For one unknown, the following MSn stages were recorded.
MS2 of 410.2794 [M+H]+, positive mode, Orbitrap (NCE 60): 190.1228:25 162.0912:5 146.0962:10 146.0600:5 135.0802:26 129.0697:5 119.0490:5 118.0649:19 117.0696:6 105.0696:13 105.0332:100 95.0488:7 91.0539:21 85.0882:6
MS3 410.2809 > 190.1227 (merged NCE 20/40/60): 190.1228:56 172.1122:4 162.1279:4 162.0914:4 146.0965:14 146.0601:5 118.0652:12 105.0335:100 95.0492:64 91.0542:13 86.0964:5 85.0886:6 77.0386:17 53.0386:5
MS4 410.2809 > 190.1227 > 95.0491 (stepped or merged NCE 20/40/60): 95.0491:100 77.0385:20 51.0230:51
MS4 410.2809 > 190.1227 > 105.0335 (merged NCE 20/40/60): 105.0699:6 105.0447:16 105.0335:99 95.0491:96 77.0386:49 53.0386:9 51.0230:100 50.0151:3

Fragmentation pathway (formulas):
C25H36N3O2+ -(C13H20N2O)-> C12H16NO+ -(C6H9N)-> C6H7O+
C25H36N3O2+ -(C13H20N2O)-> C12H16NO+ -(C5H11N)-> C7H5O+
Question: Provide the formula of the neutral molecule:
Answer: C25H35N3O2
Question: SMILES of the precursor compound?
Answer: CCN(CC)Cc1ccc(C(=O)N(CCc2ccccc2OC)C2CCNC2)cc1
